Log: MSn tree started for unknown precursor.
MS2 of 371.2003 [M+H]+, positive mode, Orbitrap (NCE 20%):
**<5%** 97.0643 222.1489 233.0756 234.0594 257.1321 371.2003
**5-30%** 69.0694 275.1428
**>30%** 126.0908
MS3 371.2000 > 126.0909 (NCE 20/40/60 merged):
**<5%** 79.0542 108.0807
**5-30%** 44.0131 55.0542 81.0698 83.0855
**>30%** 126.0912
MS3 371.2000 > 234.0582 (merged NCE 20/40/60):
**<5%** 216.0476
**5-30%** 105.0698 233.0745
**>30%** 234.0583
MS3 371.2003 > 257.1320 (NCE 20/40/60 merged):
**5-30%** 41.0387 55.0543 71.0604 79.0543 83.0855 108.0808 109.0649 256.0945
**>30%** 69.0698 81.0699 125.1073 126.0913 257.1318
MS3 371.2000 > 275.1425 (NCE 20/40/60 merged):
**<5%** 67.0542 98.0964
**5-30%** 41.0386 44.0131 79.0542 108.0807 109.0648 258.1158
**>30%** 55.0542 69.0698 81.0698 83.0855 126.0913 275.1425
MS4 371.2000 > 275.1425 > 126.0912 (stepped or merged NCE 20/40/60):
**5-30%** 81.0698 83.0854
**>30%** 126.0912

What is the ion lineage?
C18H31N2O4S+ -(C11H19NO3S)-> C7H12NO+
C18H31N2O4S+ -(C6H10O2)-> C12H21N2O2S+
C18H31N2O4S+ -(C6H8O)-> C12H23N2O3S+ -(C5H11NO2S)-> C7H12NO+
Empirical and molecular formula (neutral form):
C18H30N2O4S
Structure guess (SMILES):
O=C(NC1CCC(C(=O)NS(=O)(=O)CC2CCC2)CC1)C1CCCC1
So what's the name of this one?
N-cyclobutylmethanesulfonyl-4-cyclopentaneamidocyclohexane-1-carboxamide
